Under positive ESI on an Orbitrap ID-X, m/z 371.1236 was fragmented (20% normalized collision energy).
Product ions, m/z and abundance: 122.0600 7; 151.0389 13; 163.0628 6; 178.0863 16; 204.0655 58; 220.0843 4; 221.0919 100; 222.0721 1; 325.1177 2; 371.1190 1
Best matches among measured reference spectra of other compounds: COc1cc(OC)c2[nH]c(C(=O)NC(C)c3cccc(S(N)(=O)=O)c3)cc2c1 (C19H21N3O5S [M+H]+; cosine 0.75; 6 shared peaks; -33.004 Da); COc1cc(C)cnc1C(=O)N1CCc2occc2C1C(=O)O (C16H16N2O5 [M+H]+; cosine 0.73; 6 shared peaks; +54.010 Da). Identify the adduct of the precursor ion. [M+H]+. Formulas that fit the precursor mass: C19H18N2O6 (-0.4 ppm), C13H24Cl2N4O4 (-3.1 ppm), C12H15FN8O5 (+3.7 ppm); 63 CHNOPSFCl formulas within 5 ppm. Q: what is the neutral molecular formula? C19H18N2O6. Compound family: Organic acids and derivatives / Carboxylic acids and derivatives. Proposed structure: COc1ccc(OC)c2[nH]c(C(=O)NC(C(=O)O)c3ccc(O)cc3)cc12.
